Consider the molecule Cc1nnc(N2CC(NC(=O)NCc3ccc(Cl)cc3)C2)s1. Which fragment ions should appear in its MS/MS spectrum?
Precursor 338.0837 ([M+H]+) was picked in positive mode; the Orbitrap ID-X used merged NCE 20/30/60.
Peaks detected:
strong (>30%): 125.015 [C7H6Cl+] 171.070 [C6H11N4S+] 197.049 [C7H9N4OS+] 338.083 [C14H17ClN5OS+]
medium (5-30%): 69.045 [C3H5N2+] 71.990 86.006 99.001 [C3H3N2S+] 113.017 [C4H5N2S+] 116.028 [C3H6N3S+] 128.028 [C4H6N3S+] 154.043 [C6H8N3S+]
